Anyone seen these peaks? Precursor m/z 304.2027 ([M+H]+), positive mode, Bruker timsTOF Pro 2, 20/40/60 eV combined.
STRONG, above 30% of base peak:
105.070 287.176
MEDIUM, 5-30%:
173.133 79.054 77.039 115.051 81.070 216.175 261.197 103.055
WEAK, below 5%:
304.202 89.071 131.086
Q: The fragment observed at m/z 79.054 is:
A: C6H7+
Q: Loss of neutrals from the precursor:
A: H3N (ammonia) to 287.176
Q: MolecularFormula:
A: C17H25N3O2
Q: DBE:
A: 7
Q: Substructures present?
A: amide, secondary amine, urea, benzene ring
Q: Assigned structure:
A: Cc1cccc(C2(CNC(C)C(=O)NC(N)=O)CCCC2)c1
